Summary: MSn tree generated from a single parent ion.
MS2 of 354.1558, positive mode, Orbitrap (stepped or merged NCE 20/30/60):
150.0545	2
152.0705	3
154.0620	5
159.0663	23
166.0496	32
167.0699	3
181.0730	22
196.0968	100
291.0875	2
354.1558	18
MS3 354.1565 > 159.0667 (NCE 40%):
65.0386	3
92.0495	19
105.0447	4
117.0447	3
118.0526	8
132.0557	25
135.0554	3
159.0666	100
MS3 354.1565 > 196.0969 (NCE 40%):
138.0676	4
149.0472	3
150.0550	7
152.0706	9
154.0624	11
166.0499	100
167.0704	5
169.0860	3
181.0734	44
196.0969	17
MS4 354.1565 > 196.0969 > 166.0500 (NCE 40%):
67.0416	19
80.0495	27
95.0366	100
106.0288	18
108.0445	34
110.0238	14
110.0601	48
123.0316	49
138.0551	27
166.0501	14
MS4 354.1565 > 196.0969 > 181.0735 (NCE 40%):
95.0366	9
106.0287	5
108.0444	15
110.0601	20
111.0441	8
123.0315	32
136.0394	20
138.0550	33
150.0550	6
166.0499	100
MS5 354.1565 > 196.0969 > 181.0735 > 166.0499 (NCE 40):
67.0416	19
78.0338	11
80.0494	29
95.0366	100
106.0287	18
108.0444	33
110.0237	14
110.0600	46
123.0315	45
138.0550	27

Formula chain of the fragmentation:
C18H20N5O3+ -(C10H13NO3)-> C8H7N4+
Q: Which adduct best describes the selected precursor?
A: [M+H]+
Q: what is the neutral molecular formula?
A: C18H19N5O3
Q: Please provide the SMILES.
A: COc1cc(OC)c(C2N=C(N)Nc3nc4ccccc4n32)cc1OC
